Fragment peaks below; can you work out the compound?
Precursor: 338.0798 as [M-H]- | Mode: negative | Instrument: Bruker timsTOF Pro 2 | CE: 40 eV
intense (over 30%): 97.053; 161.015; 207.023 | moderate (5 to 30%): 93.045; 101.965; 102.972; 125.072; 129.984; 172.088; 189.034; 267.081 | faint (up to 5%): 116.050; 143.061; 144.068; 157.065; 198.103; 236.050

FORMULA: C14H17N3O5S
SMILES: COCCn1cc(S(=O)(=O)N(C)c2ccccc2C(=O)O)cn1
